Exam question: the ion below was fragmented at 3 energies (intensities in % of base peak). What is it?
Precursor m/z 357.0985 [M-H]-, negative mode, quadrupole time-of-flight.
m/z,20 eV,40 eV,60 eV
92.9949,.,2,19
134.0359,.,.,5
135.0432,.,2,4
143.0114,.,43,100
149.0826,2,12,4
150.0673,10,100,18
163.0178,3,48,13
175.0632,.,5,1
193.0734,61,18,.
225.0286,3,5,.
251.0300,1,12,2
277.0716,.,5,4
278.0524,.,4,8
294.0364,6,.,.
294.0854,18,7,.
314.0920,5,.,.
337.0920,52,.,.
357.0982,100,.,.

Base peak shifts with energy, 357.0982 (C15H13F4N4O2-) first, then 143.0114 (C7H2F3-) at the top of the ramp.
Formula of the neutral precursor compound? C15H14F4N4O2
Give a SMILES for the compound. FC(F)(F)c1ccc(F)c(C(=O)Nc2c(C(C)C)n[nH]c2C(N)=O)c1
